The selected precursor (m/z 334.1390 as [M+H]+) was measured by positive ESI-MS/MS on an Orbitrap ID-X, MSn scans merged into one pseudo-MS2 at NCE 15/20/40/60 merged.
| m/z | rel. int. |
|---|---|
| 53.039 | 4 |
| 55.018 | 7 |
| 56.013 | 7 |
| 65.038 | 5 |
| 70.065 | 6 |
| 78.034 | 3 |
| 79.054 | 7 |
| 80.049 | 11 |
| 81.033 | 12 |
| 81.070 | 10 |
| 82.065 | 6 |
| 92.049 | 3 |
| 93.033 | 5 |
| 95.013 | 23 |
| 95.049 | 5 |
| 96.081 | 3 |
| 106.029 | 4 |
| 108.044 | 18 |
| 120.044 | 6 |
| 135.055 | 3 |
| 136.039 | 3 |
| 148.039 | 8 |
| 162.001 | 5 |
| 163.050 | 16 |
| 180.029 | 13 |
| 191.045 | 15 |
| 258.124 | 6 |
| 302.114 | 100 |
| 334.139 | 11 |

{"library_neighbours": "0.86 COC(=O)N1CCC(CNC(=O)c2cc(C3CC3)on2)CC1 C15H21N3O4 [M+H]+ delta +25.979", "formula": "C16H19N3O5", "fragments": "302.114 C15H16N3O4+, 191.045 C9H7N2O3+, 163.050 C8H7N2O2+, 108.044 C6H6NO+, 95.013 C5H3O2+", "smiles": "COC(=O)N1CCC(CNC(=O)c2cc(-c3ccco3)on2)CC1"}
